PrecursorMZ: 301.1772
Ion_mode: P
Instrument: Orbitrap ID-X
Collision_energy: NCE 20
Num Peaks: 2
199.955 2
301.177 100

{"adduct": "[M+H]+", "candidate_formulas": "C15H20N6O (+0.2 ppm), C17H23F3O (-0.6 ppm), C14H24F4O2 (-4.4 ppm); 10 CHNOPSFCl formulas within 5 ppm", "formula": "C15H20N6O"}
